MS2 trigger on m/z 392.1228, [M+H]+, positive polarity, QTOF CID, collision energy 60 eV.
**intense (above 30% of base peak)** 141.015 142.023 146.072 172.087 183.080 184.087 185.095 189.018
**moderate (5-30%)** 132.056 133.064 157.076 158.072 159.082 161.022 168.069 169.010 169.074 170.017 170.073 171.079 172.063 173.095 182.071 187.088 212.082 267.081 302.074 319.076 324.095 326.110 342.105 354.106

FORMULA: C19H16F3N3O3
SMILES: FC(F)(F)c1ccc(O)cc1C(=O)Nc1ccc2[nH]c(C3CCCO3)nc2c1
